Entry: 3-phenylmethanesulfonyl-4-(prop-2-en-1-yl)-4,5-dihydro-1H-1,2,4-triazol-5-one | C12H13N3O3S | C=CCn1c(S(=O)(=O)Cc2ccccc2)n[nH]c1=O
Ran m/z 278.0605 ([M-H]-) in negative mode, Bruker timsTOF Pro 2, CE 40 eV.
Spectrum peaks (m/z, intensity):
**high** 63.963 [O2S-]
**mid** 91.055 [C7H7-] 155.017 [C7H7O2S-]
**low** 139.040
